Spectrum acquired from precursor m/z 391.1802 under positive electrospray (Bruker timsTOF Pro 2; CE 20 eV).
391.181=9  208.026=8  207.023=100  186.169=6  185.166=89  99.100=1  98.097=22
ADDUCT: [M+H]+
FORMULA: C19H26N4O3S
RDBE: 9
NAME: N-(4-methoxy-1,3-benzothiazol-2-yl)-4-[(morpholin-4-yl)methyl]piperidine-1-carboxamide
SMILES: COc1cccc2sc(NC(=O)N3CCC(CN4CCOCC4)CC3)nc12
